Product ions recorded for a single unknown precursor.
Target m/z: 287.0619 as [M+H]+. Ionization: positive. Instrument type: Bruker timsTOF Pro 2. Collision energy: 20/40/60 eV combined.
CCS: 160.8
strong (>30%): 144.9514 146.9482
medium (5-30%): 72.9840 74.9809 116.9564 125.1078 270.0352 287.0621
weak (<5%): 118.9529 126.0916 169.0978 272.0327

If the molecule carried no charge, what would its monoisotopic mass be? 286.0543. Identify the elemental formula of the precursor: C12H16ClN2O2S+. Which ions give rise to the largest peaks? 144.9514 C5H2ClOS+; 125.1078 C7H13N2+; 116.9564 C4H2ClS+. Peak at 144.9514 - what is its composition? C5H2ClOS+. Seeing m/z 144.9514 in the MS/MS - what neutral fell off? C7H14N2O. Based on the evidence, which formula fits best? C12H15ClN2O2S. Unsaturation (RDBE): 6. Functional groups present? amide, piperidine, thiophene, aryl chloride. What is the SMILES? NC(=O)CC1CCN(C(=O)c2ccc(Cl)s2)CC1.
